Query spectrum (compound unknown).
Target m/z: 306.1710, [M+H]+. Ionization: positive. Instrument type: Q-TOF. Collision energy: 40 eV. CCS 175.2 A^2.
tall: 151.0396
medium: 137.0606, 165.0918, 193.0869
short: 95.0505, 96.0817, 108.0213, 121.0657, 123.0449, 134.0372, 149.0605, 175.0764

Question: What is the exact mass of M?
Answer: 305.1627
Question: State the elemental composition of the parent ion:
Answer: C17H24NO4+
Question: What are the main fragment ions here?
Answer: 193.0869 C11H13O3+; 151.0396 C8H7O3+; 137.0606 C8H9O2+
Question: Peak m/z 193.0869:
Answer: C11H13O3+
Question: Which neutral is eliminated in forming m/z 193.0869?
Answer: C6H11NO
Question: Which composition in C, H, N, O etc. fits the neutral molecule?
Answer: C17H23NO4
Question: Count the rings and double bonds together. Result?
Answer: 7
Question: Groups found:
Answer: amide, alcohol, methoxy, benzene ring, pyrrolidine
Question: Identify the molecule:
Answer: 5-(4-methoxy-2-propoxybenzoyl)-5-azaspiro[2.4]heptan-7-ol
Question: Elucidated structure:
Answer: CCCOc1cc(OC)ccc1C(=O)N1CC(O)C2(CC2)C1
